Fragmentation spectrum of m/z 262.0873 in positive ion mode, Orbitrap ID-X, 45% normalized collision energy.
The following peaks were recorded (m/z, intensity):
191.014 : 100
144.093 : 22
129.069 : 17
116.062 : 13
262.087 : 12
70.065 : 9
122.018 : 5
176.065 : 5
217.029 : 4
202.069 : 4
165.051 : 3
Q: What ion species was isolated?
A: [M+H]+
Q: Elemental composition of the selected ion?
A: C12H15F3NS+
Q: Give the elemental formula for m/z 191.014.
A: C8H6F3S+
Q: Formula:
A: C12H14F3NS
Q: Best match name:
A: 3-[4-[(Trifluoromethyl)thio]phenyl]piperidine
Q: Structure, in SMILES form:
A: FC(F)(F)Sc1ccc(C2CCCNC2)cc1
